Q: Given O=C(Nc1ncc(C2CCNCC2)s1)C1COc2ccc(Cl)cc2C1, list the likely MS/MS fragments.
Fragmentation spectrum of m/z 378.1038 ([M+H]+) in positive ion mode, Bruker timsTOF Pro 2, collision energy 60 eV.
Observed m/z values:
++ [5 to 30%]: [77.039 / 80.050 / 82.066 / 91.054 / 96.081 / 131.050 / 167.026 / 184.092]
+++ [over 30%]: [103.055 / 108.081 / 132.057 / 139.032]
Collision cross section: 195.5
